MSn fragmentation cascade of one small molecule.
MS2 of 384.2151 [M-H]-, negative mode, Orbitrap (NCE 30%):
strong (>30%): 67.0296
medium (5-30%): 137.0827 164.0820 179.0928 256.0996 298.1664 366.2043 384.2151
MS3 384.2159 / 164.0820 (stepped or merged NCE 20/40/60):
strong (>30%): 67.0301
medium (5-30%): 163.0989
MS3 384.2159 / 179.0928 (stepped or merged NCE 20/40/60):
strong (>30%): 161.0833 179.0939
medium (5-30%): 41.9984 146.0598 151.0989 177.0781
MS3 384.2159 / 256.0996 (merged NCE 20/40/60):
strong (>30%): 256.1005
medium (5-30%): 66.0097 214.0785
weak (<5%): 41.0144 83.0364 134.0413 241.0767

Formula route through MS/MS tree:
C19H26N7O2-, minus C11H16N4O gives C8H10N3O-
C19H26N7O2-, minus C11H15N3O gives C8H11N4O-
{"formula": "C19H27N7O2", "smiles": "c1(N2CC(O)CC2CNC(=O)C2CC(n3ccnc3)C2)cc(N(C)C)ncn1"}
